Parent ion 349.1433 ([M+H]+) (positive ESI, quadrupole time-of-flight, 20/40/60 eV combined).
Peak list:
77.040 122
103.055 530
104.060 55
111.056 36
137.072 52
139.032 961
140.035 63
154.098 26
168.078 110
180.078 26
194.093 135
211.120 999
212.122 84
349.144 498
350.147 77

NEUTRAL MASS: 348.1353
PRECURSOR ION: C17H22ClN4O2+
FRAGMENTS: 194.093 C9H12N3O2+, 168.078 C7H10N3O2+, 139.032 C8H8Cl+, 103.055 C8H7+, 77.040 C6H5+
DIAGNOSTIC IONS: 77.040 = phenyl
FORMULA: C17H21ClN4O2
RDBE: 9
GROUPS: tertiary amine, aniline nitrogen, benzene ring, piperazine, pyrimidine, aryl chloride
SMILES: CC(c1ccccc1Cl)N1CCN(c2cc(=O)n(C)c(=O)[nH]2)CC1
